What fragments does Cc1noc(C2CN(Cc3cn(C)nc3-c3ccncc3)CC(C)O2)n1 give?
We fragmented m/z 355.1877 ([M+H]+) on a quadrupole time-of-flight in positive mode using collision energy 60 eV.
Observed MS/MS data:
strong (>30%): 157.064 172.088 131.062 171.080 104.051 156.062 117.059 143.068
CCS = 185.3
